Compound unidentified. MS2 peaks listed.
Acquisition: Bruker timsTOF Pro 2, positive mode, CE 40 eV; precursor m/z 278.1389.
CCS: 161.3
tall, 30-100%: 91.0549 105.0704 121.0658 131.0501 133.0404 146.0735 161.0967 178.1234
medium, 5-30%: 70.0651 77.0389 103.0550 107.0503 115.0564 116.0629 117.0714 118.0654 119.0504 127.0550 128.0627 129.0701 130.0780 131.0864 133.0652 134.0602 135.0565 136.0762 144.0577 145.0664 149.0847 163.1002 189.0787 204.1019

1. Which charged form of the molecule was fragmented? [M+H]+
2. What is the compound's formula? C15H19NO4
3. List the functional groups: carboxylic acid, amide, methoxy, benzene ring
4. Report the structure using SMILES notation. COc1ccccc1C1(CNC(=O)C(C)C(=O)O)CC1
5. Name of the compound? 2-({[1-(2-methoxyphenyl)cyclopropyl]methyl}carbamoyl)-2-methylacetic acid
